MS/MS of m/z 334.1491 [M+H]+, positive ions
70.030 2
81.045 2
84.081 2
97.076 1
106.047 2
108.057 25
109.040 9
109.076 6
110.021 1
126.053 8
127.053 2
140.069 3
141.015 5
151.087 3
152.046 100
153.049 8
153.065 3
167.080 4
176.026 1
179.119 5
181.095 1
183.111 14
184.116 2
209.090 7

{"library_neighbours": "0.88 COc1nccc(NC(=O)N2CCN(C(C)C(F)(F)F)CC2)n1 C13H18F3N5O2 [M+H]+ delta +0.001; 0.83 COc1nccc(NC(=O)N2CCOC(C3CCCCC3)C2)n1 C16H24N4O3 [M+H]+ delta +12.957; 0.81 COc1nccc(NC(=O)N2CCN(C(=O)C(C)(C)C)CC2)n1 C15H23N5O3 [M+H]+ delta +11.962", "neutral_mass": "333.1413", "candidate_formulas": "C13H18F3N5O2 (+1.7 ppm), C17H26Cl2FN (-2.4 ppm), C15H19N5O4 (-5.6 ppm); 47 CHNOPSFCl formulas within 10 ppm", "formula": "C13H18F3N5O2", "fragments": "209.090 C8H12F3N2O+, 183.111 C7H14F3N2+, 152.046 C6H6N3O2+, 126.053 C4H7F3N+, 109.076 C6H9N2+", "groups": "methoxy, tertiary amine, urea, piperazine, pyrimidine, trifluoromethyl", "smiles": "COc1nccc(NC(=O)N2CCN(CC(F)(F)F)C(C)C2)n1", "instrument": "Bruker timsTOF Pro 2", "collision_energy": "40 eV", "ccs": "177.1"}
